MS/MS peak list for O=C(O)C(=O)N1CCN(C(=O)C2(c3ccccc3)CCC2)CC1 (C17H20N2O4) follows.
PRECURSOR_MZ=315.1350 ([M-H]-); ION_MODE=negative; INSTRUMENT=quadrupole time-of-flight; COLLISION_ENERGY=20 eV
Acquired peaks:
m/z	INTENSITY
98.061	27
132.082	8
161.109	5
185.098	3
188.109	5
225.140	4
241.135	4
243.151	100
287.140	13
315.135	6
CCS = 184.3
